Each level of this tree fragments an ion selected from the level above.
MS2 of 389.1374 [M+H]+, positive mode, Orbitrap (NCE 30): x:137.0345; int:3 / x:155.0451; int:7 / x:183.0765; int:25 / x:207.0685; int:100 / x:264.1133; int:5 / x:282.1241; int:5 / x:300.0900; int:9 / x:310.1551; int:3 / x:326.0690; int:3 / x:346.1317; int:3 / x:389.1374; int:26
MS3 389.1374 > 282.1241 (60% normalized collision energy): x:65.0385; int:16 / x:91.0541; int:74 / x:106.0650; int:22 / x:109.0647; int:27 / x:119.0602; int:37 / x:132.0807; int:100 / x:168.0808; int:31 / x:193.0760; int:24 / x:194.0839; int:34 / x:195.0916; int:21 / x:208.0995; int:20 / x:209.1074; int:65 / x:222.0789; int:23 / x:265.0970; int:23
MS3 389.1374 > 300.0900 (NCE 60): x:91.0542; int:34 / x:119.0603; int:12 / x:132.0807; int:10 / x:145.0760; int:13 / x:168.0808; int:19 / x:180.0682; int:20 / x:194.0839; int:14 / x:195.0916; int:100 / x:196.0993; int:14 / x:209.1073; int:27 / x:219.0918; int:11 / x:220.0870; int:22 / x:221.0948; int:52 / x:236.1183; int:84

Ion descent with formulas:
C19H22ClN4O3+ -(C3H6ClNO)-> C16H16N3O2+
C19H22ClN4O3+ -(C3H7NO2)-> C16H15ClN3O+
- Formula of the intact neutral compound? C19H21ClN4O3
- Tentative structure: CCOC(=O)C1=C(C)NC(=O)NC1c1c(C)nn(-c2ccc(C)cc2)c1Cl
